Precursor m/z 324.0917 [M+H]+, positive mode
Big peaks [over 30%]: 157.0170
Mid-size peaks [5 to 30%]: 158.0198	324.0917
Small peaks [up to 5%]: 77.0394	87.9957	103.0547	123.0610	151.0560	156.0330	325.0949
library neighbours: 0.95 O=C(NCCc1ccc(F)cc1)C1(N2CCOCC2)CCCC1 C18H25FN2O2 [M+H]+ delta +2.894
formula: C15H15ClFN3O2
fragments: 103.0547 C8H7+
smiles: Cc1c(Cl)c(C(=O)NC2COc3ccc(F)cc3C2)nn1C
instrument: Bruker timsTOF Pro 2
collision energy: stepped 20/40/60 eV
ccs: 170.5
